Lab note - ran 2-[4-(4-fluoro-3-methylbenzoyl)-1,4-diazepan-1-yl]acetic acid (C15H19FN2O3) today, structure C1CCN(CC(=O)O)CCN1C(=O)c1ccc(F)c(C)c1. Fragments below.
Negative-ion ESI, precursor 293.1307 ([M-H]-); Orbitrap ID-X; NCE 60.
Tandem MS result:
41.9983 20 CNO-
56.0504 5 C3H6N-
109.0460 100 C7H6F-
